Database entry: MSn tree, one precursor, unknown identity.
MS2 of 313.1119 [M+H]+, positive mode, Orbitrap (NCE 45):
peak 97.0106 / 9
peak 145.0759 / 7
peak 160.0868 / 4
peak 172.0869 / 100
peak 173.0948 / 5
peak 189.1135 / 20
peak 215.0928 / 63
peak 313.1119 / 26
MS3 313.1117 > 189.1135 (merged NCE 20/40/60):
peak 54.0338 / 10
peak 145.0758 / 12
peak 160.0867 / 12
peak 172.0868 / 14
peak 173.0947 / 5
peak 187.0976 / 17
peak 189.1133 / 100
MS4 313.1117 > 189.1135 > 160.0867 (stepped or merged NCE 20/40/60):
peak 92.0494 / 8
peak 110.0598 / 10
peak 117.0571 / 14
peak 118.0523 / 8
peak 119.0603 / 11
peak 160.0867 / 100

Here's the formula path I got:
C16H17N4OS+ -(C6H4OS)-> C10H13N4+ -(CH3N)-> C9H10N3+
- Which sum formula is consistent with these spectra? C16H16N4OS
- SMILES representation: Cn1cc(-c2cncc(CNC(=O)Cc3ccsc3)c2)cn1
